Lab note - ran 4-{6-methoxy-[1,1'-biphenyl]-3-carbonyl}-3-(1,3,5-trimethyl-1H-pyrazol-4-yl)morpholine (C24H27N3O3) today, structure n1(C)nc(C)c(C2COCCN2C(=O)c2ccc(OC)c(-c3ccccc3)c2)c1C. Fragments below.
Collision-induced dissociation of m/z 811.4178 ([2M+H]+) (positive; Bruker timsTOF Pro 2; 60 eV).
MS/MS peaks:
strong (>30%): 211.0760 [C14H11O2+] 406.2137 [C24H28N3O3+]
medium (5-30%): 254.1181 [C16H16NO2+] 306.2174
weak (<5%): 193.1332
Ion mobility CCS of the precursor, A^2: 285.4
